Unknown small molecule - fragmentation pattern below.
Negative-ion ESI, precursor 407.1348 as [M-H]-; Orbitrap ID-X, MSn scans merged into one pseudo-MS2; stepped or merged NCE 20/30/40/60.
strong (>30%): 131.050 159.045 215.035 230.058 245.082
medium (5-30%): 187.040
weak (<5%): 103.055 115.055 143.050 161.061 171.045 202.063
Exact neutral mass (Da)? 408.1420
Precursor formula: C20H23O9-
Formula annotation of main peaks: 245.082 C14H13O4-, 230.058 C13H10O4-, 202.063 C12H10O3-
How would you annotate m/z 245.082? C14H13O4-
Which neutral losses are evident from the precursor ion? C6H10O5 (an anhydrohexose) to 245.082
Give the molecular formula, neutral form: C20H24O9
How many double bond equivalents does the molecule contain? 9
Compound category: Organic oxygen compounds / Organooxygen compounds
NP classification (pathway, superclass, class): Polyketides / Naphthalenes
Detected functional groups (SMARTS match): ketone, phenol, alcohol, methoxy, glycoside, benzene ring
Resolved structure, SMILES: COc1cc(OC2OC(CO)C(O)C(O)C2O)c2c(O)c(C(C)=O)c(C)cc2c1
Which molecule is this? Torachrysone 8-O-Glucoside
